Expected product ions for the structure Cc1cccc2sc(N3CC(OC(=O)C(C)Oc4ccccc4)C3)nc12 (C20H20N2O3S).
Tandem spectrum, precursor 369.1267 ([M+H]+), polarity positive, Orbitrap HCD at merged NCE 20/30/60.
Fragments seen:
Peak m/z|I|label
369.126|0.11|C20H21N2O3S+
276.092|0.04|C14H16N2O2S+
221.074|0.65|C11H13N2OS+
203.064|1.00|C11H11N2S+
191.063|0.10|C10H11N2S+
177.048|0.22|C9H9N2S+
176.053|0.25|C10H10NS+
165.048|0.07|C8H9N2S+
164.040|0.06|C8H8N2S+
163.045|0.17|
150.037|0.07|C8H8NS+
123.026|0.05|
